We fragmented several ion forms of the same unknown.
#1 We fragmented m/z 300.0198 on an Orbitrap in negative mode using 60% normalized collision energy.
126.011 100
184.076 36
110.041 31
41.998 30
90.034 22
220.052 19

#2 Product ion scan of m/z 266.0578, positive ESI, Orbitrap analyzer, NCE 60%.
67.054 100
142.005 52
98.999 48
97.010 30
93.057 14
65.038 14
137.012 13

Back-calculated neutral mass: 265.0504 from 300.0198 as [M+Cl]-, 265.0505 from 266.0578 as [M+H]+.
1. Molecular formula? C13H12ClNO3
2. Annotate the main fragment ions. from the [M+H]+ precursor, 142.005 C6H5ClNO+, 93.057 C6H7N+, 67.054 C5H7+, 65.038 C5H5+
3. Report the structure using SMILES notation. O=C(O)c1ccc(NC(=O)C2CC=CC2)cc1Cl
